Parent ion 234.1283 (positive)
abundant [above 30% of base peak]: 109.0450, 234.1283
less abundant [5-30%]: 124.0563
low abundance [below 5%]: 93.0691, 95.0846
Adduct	[M+H-NH3]+
Neutral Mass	250.1481
Candidate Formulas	C14H19FN2O (-2.3 ppm), C9H22N4O2S (+4.9 ppm), C16H23Cl (-5.0 ppm), C12H24FO2P (-8.9 ppm), C13H24ClFO (-9.6 ppm); 8 CHNOPSFCl formulas within 10 ppm
Formula	C14H19FN2O
Fragments	124.0563 C7H7FN+; 109.0450 C7H6F+; 93.0691 C7H9+
Diagnostic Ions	109.0450 = fluorobenzyl
Smiles	NC(=O)C1CCCCC1NCc1ccccc1F
Instrument	Bruker timsTOF Pro 2
Collision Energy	20 eV
Ccs	150.6
